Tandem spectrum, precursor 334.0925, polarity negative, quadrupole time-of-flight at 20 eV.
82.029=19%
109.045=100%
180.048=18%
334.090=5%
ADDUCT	[M-H]-
NEUTRAL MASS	335.0991
FORMULA	C17H18FNO3S
FRAGMENTS	180.048 C9H10NOS-; 109.045 C7H6F-; 82.029 C4H4NO-
SMILES	O=C(O)c1sccc1CN1CCC(O)(Cc2ccc(F)cc2)C1
